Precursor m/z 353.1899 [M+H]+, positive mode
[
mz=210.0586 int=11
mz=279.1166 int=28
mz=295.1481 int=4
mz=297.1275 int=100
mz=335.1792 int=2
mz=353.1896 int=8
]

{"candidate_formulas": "C18H25F5O (+0.2 ppm), C18H28N2O3S (+1.6 ppm), C17H30ClFO4 (+2.7 ppm), C12H29N6O2PS (+4.5 ppm); 46 CHNOPSFCl formulas within 10 ppm", "formula": "C18H28N2O3S", "rdbe": "6", "smiles": "CC1(C)CC(NCc2cccc(N3CCCS3(=O)=O)c2)C(C)(C)O1", "instrument": "Bruker timsTOF Pro 2", "collision_energy": "20 eV", "ccs": "183.2"}
